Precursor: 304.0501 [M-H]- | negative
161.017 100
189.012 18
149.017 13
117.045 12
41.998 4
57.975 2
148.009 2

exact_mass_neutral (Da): 305.0583. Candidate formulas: C13H4FN9 (0.0 ppm), C10H13FN3O5P (-1.0 ppm), C12H11N5O3S (-2.9 ppm), C13H17Cl2NO3 (-3.8 ppm); 28 CHNOPSFCl formulas within 5 ppm. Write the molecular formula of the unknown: C12H11N5O3S. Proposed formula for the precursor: C12H10N5O3S-. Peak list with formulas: 189.012 C9H5N2OS-, 161.017 C8H5N2S-, 149.017 C7H5N2S-, 117.045 C7H5N2-, 41.998 CNO-. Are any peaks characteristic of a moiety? 41.998 = cyanate. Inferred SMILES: COc1nonc1NC(=O)CSc1nc2ccccc2[nH]1. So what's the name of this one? 2-(1H-benzimidazol-2-ylsulfanyl)-N-(4-methoxy-1,2,5-oxadiazol-3-yl)acetamide. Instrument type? Orbitrap ID-X. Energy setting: 60% (normalized).
